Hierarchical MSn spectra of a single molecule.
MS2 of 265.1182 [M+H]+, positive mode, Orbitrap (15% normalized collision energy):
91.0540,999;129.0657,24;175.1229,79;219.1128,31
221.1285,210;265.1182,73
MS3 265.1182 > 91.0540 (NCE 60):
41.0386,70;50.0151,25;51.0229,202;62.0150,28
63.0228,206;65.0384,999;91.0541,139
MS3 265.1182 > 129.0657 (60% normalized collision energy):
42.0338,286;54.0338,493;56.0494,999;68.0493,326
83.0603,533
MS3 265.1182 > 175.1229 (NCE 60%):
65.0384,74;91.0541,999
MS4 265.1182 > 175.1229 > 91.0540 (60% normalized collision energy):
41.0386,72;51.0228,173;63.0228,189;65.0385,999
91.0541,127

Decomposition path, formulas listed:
C13H17N2O4+ -(C6H10N2O4)-> C7H7+
C13H17N2O4+ -(C8H8O2)-> C5H9N2O2+
C13H17N2O4+ -(C2H2O4)-> C11H15N2+ -(C4H8N2)-> C7H7+
{"formula": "C13H16N2O4", "smiles": "O=C(O)C1CN(C(=O)OCc2ccccc2)CCN1"}
